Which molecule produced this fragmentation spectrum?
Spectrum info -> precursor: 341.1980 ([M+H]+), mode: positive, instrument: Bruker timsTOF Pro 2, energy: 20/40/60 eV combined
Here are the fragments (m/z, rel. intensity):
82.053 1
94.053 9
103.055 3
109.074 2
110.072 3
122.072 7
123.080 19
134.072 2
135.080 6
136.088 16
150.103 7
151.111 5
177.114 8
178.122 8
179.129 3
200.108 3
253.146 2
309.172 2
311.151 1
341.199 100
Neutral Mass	340.1899
Precursor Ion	C19H25N4O2+
Fragments	178.122 C11H16NO+; 177.114 C9H13N4+; 136.088 C7H10N3+; 123.080 C8H11O+; 94.053 C5H6N2+
Formula	C19H24N4O2
Rdbe	10
Groups	amide; methoxy; aniline nitrogen; benzene ring; piperazine; pyrimidine
Name	2-methoxy-1-[4-(2-methylpyrimidin-4-yl)piperazin-1-yl]-2-phenylpropan-1-one
Smiles	COC(C)(C(=O)N1CCN(c2ccnc(C)n2)CC1)c1ccccc1
